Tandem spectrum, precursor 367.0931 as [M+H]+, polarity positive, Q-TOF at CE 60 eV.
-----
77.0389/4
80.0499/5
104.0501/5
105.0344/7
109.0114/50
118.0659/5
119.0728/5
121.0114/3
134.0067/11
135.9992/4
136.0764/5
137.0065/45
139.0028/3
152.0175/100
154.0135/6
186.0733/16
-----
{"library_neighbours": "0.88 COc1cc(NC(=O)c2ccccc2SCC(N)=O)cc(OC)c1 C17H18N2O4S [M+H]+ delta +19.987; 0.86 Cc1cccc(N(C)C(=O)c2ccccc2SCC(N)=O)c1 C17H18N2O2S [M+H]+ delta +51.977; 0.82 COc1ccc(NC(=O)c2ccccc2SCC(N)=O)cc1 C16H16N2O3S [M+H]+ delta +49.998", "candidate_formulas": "C13H19ClF4O5 (+0.3 ppm), C19H14N2O6 (+1.7 ppm), C17H16F2N2O3S (+2.3 ppm), C22H19ClOS (+3.6 ppm), C10H13F3N8O2S (+6.5 ppm); 150 CHNOPSFCl formulas within 10 ppm", "formula": "C17H16F2N2O3S", "groups": "amide; thioether; benzene ring", "name": "2-[(carbamoylmethyl)sulfanyl]-N-[3-(difluoromethoxy)-4-methylphenyl]benzamide", "smiles": "Cc1ccc(NC(=O)c2ccccc2SCC(N)=O)cc1OC(F)F"}
